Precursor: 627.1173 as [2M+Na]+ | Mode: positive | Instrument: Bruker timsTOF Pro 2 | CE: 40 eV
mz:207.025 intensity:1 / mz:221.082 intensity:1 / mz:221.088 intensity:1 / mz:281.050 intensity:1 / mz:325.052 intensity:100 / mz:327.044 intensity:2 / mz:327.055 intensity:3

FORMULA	C14H11FN4OS
RDBE	11
SMILES	O=C(NCc1nc(-c2ccc(F)cc2)n[nH]1)c1cccs1
NAME	N-{[3-(4-fluorophenyl)-1H-1,2,4-triazol-5-yl]methyl}thiophene-2-carboxamide
